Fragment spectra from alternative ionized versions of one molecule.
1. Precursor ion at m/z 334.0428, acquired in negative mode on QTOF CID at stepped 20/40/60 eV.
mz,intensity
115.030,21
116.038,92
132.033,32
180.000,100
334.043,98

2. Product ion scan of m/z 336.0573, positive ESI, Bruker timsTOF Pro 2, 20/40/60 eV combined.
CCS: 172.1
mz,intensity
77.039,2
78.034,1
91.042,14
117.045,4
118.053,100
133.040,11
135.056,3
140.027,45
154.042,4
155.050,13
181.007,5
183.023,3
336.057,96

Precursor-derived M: 335.0501 from 334.0428 as [M-H]-; 335.0500 from 336.0573 as [M+H]+.
Q: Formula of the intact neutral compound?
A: C15H14ClN3O2S
Q: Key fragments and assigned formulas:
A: from the [M+H]+ precursor, 181.007 C7H5N2O2S+; 154.042 C8H9ClN+; 140.027 C7H7ClN+; 118.053 C7H6N2+; 91.042 C6H5N+
Q: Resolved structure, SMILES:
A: c1ccc2c(S(=O)(=O)N(CC)c3ccccc3Cl)c[nH]c2n1
